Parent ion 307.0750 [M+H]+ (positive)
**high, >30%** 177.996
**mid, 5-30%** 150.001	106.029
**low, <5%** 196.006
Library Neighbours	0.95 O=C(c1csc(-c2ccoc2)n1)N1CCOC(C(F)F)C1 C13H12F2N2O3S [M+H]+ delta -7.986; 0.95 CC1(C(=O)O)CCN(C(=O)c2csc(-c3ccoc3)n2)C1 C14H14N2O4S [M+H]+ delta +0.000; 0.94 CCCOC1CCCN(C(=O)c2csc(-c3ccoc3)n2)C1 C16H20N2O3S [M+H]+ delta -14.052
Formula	C14H14N2O4S
Precursor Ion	C14H15N2O4S+
Fragments	177.996 C8H4NO2S+, 150.001 C7H4NOS+
Rdbe	9
Smiles	O=C(O)C1CCCN(C(=O)c2csc(-c3ccoc3)n2)C1
Instrument	Bruker timsTOF Pro 2
Collision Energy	40 eV
Ccs	163.8
